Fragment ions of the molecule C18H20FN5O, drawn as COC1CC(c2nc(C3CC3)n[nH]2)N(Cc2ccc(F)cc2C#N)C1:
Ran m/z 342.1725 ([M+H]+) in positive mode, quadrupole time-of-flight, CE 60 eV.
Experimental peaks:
# strong (30-100%)
134.0408 [C8H5FN+]
# medium (5-30%)
107.0300 [C7H4F+]; 175.0673 [C10H8FN2+]; 200.0753 [C12H9FN2+]; 201.0834 [C12H10FN2+]
# weak (0-5%)
110.0720; 174.0633; 184.0565 [C12H7FN+]; 185.0642 [C12H8FN+]
CCS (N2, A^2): 177.4
